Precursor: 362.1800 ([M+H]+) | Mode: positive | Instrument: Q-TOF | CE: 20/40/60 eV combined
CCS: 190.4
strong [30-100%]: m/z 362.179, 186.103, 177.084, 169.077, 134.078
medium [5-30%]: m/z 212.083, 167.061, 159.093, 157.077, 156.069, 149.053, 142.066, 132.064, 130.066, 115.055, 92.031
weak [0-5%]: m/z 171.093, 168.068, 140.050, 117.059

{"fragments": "186.103 C8H13FN3O+, 177.084 C7H11F2N2O+, 169.077 C8H10FN2O+", "formula": "C18H21F2N5O", "rdbe": "10", "groups": "tertiary amine, urea, benzene ring, pyrrolidine, pyrazole", "smiles": "O=C(NC1CCN(CC(F)F)C1)N1Cc2cnn(-c3ccccc3)c2C1"}
